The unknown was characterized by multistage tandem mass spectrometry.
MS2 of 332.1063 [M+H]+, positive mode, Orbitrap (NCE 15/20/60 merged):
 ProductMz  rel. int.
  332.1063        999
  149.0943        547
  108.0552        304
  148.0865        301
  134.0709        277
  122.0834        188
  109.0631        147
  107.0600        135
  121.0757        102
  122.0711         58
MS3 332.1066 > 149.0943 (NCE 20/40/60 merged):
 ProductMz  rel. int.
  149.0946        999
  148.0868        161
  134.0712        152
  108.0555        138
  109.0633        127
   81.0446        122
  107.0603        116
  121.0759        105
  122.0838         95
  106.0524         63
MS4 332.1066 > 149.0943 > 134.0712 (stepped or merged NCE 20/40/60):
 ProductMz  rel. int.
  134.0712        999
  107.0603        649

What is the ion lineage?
C16H18N3O3S+ -(C8H7O3S)-> C8H11N3+ -(CH3)-> C7H8N3+
Give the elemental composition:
C16H17N3O3S
Structure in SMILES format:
O=S(=O)(Nc1cnc(CC2CC2)nc1)c1ccc2c(c1)COC2
Annotated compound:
N-[2-(cyclopropylmethyl)pyrimidin-5-yl]-1,3-dihydro-2-benzofuran-5-sulfonamide
